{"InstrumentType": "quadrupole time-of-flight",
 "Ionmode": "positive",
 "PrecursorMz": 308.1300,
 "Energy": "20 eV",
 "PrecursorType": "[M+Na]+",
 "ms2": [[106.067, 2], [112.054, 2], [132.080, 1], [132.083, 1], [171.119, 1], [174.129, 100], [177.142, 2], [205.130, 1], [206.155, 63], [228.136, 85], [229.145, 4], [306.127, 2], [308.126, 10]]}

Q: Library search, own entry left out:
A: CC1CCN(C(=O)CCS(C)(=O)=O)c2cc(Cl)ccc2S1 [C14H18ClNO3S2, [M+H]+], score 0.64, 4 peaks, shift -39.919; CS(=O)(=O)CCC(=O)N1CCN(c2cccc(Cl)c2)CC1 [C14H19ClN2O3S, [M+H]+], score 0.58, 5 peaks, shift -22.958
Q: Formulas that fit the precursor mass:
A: C14H23NO3S (+3.2 ppm), C11H22ClF2N3O (-4.1 ppm), C13H26Cl2FN (-6.5 ppm); 18 CHNOPSFCl formulas within 10 ppm
Q: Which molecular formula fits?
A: C14H23NO3S
Q: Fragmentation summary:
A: 229.145 C13H20NNaO+; 228.136 C13H19NNaO+; 206.155 C13H20NO+; 174.129 C12H16N+
Q: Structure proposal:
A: CCC(C)(CNc1ccccc1CS(C)(=O)=O)OC
